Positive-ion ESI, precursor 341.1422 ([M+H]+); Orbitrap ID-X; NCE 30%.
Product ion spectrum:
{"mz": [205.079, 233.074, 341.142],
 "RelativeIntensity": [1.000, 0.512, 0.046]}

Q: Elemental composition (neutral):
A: C18H20N4OS
Q: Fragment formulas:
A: 233.074 C12H13N2OS+; 205.079 C11H13N2S+
Q: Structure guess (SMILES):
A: Cc1ccc(C)c2sc(N(C)CC(=O)NCc3cccnc3)nc12
